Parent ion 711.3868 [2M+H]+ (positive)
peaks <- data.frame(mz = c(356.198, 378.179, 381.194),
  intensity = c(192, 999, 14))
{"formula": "C20H25N3O3", "instrument": "Bruker timsTOF Pro 2", "collision_energy": "20 eV", "ccs": "259.4"}
